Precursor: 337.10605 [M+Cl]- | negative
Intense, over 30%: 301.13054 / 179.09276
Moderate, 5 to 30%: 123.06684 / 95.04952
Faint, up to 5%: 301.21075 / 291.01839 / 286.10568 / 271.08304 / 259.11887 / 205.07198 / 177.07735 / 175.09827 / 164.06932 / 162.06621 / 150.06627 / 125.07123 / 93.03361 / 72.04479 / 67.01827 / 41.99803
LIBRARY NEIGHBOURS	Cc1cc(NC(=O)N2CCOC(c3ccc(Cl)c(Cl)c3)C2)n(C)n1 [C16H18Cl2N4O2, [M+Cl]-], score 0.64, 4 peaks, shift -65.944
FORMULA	C15H18N4O3
SMILES	Cc1cc(C(=O)Nc2nn(C)c3c2CC(C)C(=O)N3)c(C)o1
INSTRUMENT	Orbitrap ID-X
COLLISION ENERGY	NCE 15/20/60 merged
